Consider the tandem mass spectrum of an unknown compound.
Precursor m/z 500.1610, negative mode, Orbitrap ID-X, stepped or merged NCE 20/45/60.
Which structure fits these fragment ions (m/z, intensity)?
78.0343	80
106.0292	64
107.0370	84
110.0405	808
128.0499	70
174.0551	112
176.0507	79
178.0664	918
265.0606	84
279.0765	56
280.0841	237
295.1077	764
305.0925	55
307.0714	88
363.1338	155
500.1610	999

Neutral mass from [M-H]-: 500.1610 + 1.0073 = 501.1683 Da.
Considering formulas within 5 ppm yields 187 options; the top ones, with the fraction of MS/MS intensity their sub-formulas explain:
C23H27N5O6S +0.1 ppm, 100%
C21H21F2N9O4 -0.4 ppm, 100%
C28H24FN3O5 -3.4 ppm, 100%
C28H24FN3O5 and C23H27N5O6S tie on the fragments. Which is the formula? C28H24FN3O5 (-3.4 ppm, RDBE 18).
Major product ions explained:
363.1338 C21H19N2O4-, loss of C7H4FNO
295.1077 C17H15N2O3-, loss of C11H8FNO2
280.0841 C16H12N2O3-, loss of C12H11FNO2
174.0551 C10H8NO2-, loss of C18H15FN2O3
110.0405 C6H5FN-, loss of C22H18N2O5
Annotated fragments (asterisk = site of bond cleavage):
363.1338 *C1(C(=O)Nc2ccc(Oc3ccnc4cc(OC)c(OC)cc34)cc2)CC1
295.1077 *Nc1ccc(Oc2ccnc3cc(OC)c(OC)cc23)cc1
110.0405 *Nc1ccc(F)cc1
Which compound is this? Cabozantinib, C28H24FN3O5, SMILES COc1cc2nccc(Oc3ccc(NC(=O)C4(C(=O)Nc5ccc(F)cc5)CC4)cc3)c2cc1OC.
Is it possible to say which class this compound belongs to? Organic oxygen compounds > Organooxygen compounds > Ethers
